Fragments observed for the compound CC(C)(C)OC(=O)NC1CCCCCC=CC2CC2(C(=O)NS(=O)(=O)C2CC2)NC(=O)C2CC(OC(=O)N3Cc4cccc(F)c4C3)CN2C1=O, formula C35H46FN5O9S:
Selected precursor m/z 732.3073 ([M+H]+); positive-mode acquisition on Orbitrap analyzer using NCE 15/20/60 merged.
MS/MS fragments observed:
56.049:6[C3H6N+] 67.054:8 68.049:100[C4H6N+] 79.054:8 80.049:8[C5H6N+] 91.054:18[C7H7+] 93.069:6 96.080:6 110.096:10 134.096:7 136.112:15 145.101:9 160.112:6[C11H14N+] 162.127:19 511.235:12[C27H32FN4O5+] 632.253:17
